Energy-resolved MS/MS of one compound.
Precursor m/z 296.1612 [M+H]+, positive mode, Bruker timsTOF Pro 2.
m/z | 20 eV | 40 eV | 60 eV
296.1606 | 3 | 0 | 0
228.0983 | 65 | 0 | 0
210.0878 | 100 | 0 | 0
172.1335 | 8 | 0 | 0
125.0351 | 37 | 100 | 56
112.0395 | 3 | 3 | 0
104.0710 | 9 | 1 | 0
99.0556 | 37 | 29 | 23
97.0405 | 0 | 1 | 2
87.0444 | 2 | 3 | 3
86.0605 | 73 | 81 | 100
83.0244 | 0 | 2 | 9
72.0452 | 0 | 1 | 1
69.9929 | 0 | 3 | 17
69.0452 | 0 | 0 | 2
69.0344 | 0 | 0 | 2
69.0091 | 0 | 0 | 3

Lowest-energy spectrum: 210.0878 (C9H12N3O3+) on top. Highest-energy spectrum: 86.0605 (C4H8NO+) on top.
Formula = C14H21N3O4
Smiles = o1nc(NC(=O)NCCCC(=O)OC2CCCC2)cc1C
Name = cyclopentyl 4-{[(5-methyl-1,2-oxazol-3-yl)carbamoyl]amino}butanoate
